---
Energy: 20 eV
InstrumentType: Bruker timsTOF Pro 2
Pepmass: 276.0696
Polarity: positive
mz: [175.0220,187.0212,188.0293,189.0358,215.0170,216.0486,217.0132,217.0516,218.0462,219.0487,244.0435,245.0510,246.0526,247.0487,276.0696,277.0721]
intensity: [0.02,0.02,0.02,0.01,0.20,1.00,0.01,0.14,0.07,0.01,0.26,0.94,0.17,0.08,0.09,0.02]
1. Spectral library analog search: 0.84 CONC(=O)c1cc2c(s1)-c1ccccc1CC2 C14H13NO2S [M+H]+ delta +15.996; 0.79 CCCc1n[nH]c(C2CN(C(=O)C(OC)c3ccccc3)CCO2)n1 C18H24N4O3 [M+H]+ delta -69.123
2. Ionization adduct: [M+H]+
3. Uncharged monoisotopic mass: 275.0616
4. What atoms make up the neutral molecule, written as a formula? C14H13NO3S
5. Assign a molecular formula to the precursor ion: C14H14NO3S+
6. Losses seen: CH4O (methanol) to 244.0435
7. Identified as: N-methoxy-N-methyl-4H-thieno[3,2-c]chromene-2-carboxamide
8. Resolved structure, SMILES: CON(C)C(=O)c1cc2c(s1)-c1ccccc1OC2
